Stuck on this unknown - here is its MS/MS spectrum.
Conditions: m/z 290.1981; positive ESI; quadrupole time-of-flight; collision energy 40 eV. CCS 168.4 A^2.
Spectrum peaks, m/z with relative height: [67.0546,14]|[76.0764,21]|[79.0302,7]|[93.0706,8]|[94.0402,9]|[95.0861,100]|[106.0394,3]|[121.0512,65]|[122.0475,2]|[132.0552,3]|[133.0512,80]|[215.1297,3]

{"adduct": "[M+H]+", "formula": "C15H23N5O", "smiles": "CN(CCO)C1(CNc2nccnc2C#N)CCCCC1"}
